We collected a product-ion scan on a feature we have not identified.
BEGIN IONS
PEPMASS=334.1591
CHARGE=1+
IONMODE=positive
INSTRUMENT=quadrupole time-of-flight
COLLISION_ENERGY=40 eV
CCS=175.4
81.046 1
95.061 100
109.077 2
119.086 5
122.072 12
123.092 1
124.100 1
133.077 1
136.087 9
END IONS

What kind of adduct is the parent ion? [M+H]+
Theoretical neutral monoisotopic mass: 333.1511
Elemental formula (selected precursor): C17H24N3O2S+
Exercise: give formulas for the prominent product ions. 136.087 C7H10N3+; 122.072 C6H8N3+; 119.086 C9H11+; 95.061 C5H7N2+
Interpret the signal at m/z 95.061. C5H7N2+
Precursor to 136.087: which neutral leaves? C10H14O2S
Which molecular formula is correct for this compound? C17H23N3O2S
Compute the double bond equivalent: 8
Can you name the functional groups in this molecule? sulfonamide; benzene ring; imidazole
Deduced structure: Cc1cc(C)c(S(=O)(=O)N(Cc2nccn2C)C2CC2)c(C)c1
